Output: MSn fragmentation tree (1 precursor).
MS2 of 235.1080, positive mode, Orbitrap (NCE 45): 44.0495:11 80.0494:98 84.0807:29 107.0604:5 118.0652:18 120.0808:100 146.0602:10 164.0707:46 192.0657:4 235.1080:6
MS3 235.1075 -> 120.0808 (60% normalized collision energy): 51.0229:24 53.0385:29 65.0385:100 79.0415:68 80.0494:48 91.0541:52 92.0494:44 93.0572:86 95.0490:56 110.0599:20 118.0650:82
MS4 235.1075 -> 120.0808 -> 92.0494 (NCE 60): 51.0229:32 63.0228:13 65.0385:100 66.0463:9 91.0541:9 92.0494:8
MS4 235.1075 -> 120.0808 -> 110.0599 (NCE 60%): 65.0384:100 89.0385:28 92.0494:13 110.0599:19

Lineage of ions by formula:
C12H15N2O3+ -(C4H5NO3)-> C8H10N+ -(C2H4)-> C6H6N+
State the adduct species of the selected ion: [M+H]+. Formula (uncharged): C12H14N2O3. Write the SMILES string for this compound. CCN1C(=O)CC(C(=O)O)C1c1cccnc1.
